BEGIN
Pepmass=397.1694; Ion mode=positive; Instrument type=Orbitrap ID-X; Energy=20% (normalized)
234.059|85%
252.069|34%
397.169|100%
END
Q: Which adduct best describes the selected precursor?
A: [M+H]+
Q: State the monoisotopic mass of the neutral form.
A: 396.1620
Q: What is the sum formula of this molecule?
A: C21H24N4O2S
Q: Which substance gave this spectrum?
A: 2-METHYL-5-PROPYL-3-[4-(PYRIDIN-2-YL)PIPERAZINE-1-CARBONYL]-4H,5H-THIENO[3,2-C]PYRIDIN-4-ONE
Q: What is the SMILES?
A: CCCn1ccc2sc(C)c(C(=O)N3CCN(c4ccccn4)CC3)c2c1=O
